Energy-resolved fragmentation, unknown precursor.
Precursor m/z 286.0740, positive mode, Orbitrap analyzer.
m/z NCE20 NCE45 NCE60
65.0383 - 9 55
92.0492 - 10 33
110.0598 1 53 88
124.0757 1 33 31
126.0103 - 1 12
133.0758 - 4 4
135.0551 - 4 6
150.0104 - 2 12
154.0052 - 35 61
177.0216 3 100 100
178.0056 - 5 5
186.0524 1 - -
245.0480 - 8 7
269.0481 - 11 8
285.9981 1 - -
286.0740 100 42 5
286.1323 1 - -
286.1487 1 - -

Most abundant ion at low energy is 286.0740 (C15H13ClN3O+); at high energy it is 177.0216 (C9H6ClN2+).
Adduct: [M+H]+
Formula: C15H12ClN3O
Smiles: Cc1ccc(-n2c(C)nc3cc(Cl)ccc3c2=O)nc1
